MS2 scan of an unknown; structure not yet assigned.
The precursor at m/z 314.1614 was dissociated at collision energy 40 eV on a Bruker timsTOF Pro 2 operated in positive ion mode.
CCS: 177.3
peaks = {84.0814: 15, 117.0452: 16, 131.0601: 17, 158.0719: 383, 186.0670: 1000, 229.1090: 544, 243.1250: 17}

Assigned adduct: [M+H]+. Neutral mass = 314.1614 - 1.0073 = 313.1541 Da.
Candidates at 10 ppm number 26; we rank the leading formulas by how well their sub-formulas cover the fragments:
C16H19N5O2 +0.8 ppm, 100%
C13H20FN5O3 -2.9 ppm, 100%
C14H18F3N5 +8.6 ppm, 100%
C11H20ClN9 +3.5 ppm, 81%
C11H22F3N5S -2.2 ppm, 79%
Explained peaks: C16H19N5O2 ties C14H18F3N5. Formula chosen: C16H19N5O2 (+0.8 ppm, RDBE 10).
Peak-by-peak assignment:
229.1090 C12H13N4O+, loss of C4H7NO
186.0670 C10H8N3O+, loss of C6H12N2O
158.0719 C9H8N3+, loss of C7H12N2O2
Solution: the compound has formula C16H19N5O2 and SMILES Cn1cnc(-c2ccc(C(=O)N3CCNC(=O)C3(C)C)cc2)n1.
